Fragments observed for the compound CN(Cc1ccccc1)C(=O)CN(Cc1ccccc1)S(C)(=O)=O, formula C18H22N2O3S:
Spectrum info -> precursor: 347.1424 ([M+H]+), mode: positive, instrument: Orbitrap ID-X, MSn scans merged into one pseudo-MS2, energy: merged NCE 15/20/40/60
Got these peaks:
m/z: 347.1418, int: 10 | m/z: 181.1011, int: 32 | m/z: 179.0856, int: 4 | m/z: 178.0777, int: 4 | m/z: 167.0483, int: 5 | m/z: 166.0777, int: 18 | m/z: 165.0698, int: 30 | m/z: 164.0620, int: 3 | m/z: 163.0541, int: 2 | m/z: 152.0619, int: 2 | m/z: 141.0698, int: 5 | m/z: 115.0541, int: 5 | m/z: 91.0541, int: 100 | m/z: 65.0385, int: 32 | m/z: 63.0228, int: 4 | m/z: 51.0229, int: 4.
